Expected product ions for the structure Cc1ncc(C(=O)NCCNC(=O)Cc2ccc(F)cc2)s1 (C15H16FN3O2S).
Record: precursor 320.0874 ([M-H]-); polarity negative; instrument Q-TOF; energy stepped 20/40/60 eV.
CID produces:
85.041 24
98.007 100
135.024 3
135.026 3
184.055 82
221.073 99
320.089 37
Ion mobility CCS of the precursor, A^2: 175.1
